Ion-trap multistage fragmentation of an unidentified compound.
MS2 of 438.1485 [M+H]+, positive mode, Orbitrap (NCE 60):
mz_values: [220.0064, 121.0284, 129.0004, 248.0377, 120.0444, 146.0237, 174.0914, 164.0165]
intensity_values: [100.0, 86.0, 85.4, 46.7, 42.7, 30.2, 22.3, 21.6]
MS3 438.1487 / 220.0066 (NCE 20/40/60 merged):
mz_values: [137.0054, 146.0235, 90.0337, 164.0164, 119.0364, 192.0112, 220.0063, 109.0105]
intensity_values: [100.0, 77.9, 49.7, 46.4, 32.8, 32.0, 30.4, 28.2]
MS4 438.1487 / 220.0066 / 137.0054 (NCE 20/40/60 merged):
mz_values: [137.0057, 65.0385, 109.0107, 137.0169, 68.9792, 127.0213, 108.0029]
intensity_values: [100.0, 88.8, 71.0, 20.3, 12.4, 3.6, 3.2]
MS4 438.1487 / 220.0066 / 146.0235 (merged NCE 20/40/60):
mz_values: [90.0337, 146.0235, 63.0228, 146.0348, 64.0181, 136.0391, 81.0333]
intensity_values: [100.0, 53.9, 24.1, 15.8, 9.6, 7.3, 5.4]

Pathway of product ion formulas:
C23H24N3O4S+, minus C13H18N2O gives C10H6NO3S+, minus C2H2OS gives C8H4NO2+
Empirical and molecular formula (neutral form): C23H23N3O4S. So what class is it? Benzene and substituted derivatives. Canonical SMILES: c1(CCNC(=O)c2ccc(NC(=O)C3=CSCCO3)cc2)c[nH]c2ccc(OC)cc12. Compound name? N-(4-{[2-(5-METHOXY-1H-INDOL-3-YL)ETHYL]CARBAMOYL}PHENYL)-5,6-DIHYDRO-1,4-OXATHIINE-2-CARBOXAMIDE.
